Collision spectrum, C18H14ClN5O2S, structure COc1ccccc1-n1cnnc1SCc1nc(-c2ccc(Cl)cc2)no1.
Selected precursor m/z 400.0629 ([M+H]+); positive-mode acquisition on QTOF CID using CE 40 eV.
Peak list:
intense [30-100%]: 166.0332	220.0548 [C10H10N3OS+]. moderate [5-30%]: 151.0097	189.0362	193.0437 [C9H9N2OS+]	205.0315	248.0494. faint [0-5%]: 122.0607	161.0686	174.0672.
